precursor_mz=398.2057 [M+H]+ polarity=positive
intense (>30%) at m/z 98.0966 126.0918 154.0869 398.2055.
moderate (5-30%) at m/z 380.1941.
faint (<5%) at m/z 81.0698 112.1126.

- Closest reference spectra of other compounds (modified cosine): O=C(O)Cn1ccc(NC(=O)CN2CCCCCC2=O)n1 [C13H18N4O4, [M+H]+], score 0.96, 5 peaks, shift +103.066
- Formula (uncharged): C20H26F3N3O2
- Losses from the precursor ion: H2O (water) to 380.1941
- Name: 2-(2-oxoazepan-1-yl)-N-[2-(piperidin-1-yl)-5-(trifluoromethyl)phenyl]acetamide
- Proposed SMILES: C(C(=O)Nc1cc(C(F)(F)F)ccc1N1CCCCC1)N1CCCCCC1=O
- Which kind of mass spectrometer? Bruker timsTOF Pro 2
- Energy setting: stepped 20/40/60 eV
- CCS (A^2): 191.1
